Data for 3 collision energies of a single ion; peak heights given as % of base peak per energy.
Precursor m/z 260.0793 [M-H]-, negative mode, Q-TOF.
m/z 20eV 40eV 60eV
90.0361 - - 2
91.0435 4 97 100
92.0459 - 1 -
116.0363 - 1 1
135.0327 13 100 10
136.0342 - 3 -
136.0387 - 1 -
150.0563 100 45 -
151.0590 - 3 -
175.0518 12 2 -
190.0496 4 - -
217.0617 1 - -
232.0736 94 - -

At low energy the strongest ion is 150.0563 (C8H8NO2-), but at high energy 91.0435 (C6H5N-) outgrows it.
{"formula": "C11H11N5O3", "smiles": "COC(=O)c1ccc(NC(=O)Cn2cnnn2)cc1"}
